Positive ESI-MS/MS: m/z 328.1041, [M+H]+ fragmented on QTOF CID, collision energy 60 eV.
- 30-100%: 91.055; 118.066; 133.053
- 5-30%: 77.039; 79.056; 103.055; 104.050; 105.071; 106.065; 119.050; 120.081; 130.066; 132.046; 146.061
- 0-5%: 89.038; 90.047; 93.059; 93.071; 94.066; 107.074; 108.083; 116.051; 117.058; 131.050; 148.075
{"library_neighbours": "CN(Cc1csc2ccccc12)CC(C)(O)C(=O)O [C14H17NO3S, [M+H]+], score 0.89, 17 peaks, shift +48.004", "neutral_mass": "327.0963", "formula": "C15H21NO3S2", "diagnostic_ions": "91.055 = benzyl/tropylium, 77.039 = phenyl", "smiles": "CSCc1cccc(NC(=O)CS(=O)(=O)C2CCCC2)c1", "name": "2-(cyclopentanesulfonyl)-N-{3-[(methylsulfanyl)methyl]phenyl}acetamide"}
